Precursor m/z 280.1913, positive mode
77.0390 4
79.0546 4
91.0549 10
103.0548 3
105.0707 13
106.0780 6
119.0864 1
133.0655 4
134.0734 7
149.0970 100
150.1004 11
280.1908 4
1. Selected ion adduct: [M+H]+
2. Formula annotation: C16H25NO3
3. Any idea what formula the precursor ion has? C16H26NO3+
4. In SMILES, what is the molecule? C1(OC)CC(CO)N(Cc2cc(C)c(OC)c(C)c2)C1
5. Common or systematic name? [(2S,4S)-4-methoxy-1-[(4-methoxy-3,5-dimethylphenyl)methyl]pyrrolidin-2-yl]methanol
6. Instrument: Bruker timsTOF Pro 2
7. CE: stepped 20/40/60 eV
8. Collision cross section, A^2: 168.0
